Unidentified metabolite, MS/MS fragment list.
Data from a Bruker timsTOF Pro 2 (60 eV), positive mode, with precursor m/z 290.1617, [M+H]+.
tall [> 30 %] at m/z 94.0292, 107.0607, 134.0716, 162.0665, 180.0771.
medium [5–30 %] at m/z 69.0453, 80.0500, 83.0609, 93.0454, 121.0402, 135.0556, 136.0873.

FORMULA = C14H19N5O2
SMILES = CCOC(=O)c1cnc(NCCn2ccnc2C)nc1C
NAME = ethyl 4-methyl-2-{[2-(2-methyl-1H-imidazol-1-yl)ethyl]amino}pyrimidine-5-carboxylate
